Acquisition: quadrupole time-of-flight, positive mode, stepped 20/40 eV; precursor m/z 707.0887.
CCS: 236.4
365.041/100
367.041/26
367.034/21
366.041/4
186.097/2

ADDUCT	[2M+Na]+
FORMULA	C14H10ClF3N4O
RDBE	10
